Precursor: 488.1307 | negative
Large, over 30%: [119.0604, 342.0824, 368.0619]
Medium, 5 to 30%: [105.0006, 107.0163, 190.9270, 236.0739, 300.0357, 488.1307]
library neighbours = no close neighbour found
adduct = [M-H]-
formula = C23H27N3O5S2
fragments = 368.0619 C16H18NO5S2-, 342.0824 C15H20NO4S2-, 300.0357 C12H14NO4S2-
smiles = CCCS(=O)(=O)c1c(S(=O)(=O)CCC)c2c(C)cccn2c1C(=O)NN=Cc1ccccc1
instrument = Orbitrap ID-X
collision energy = NCE 20
